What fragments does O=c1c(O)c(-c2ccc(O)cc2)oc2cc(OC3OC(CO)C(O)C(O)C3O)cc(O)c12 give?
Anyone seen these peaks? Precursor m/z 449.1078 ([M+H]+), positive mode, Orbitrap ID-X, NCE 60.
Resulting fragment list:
121.0281:4 153.0180:6[C7H5O4+] 165.0180:3[C8H5O4+] 213.0546:2 258.0522:2[C14H10O5+] 287.0550:100[C15H11O6+]
